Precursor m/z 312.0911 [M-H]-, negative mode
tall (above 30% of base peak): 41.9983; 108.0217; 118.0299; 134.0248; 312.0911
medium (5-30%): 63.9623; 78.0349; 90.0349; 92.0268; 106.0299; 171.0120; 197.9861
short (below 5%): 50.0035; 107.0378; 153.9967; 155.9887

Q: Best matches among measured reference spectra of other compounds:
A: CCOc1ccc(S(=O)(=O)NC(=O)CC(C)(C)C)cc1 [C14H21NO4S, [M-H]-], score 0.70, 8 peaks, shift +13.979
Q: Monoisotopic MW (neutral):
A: 313.0984
Q: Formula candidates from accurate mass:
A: C14H19NO5S (-0.1 ppm), C10H15F4N5S (-0.2 ppm), C12H21F2NO2S2 (+0.6 ppm), C9H17ClF5N3O (+1.1 ppm), C15H20FNOS2 (+4.3 ppm); 23 CHNOPSFCl formulas within 5 ppm
Q: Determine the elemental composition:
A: C14H19NO5S
Q: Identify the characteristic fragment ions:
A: 41.9983 = cyanate
Q: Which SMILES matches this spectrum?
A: C1(COC(C)C(=O)NS(=O)(=O)c2ccc(OC)cc2)CC1
Q: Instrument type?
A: Orbitrap ID-X, MSn scans merged into one pseudo-MS2
Q: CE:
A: merged NCE 20/40/45/60
